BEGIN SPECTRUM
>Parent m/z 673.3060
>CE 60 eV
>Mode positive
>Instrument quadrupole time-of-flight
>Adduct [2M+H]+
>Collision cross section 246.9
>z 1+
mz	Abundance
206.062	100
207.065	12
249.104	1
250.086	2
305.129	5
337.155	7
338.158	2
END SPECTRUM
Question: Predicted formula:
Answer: C17H21FN2O4
Question: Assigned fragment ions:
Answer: 337.155 C17H22FN2O4+, 305.129 C16H18FN2O3+
Question: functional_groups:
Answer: amide, lactam, methoxy, benzene ring, morpholine, aryl fluoride
Question: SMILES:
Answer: COCC1CN(C(=O)c2cc(N3CCCC3=O)ccc2F)CCO1
